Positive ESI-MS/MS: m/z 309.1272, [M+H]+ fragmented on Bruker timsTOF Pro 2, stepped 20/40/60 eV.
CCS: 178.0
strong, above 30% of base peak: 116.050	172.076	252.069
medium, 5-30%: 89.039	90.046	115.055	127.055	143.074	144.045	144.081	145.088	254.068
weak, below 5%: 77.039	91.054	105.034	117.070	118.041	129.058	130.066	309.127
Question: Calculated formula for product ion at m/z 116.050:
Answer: C8H6N+
Question: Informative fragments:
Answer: 91.054 = benzyl/tropylium
Question: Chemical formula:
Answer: C15H20N2O3S
Question: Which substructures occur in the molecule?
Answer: amide, sulfonamide, benzene ring
Question: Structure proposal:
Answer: CS(=O)(=O)N(Cc1ccc(C(=O)NC2CC2)cc1)C1CC1
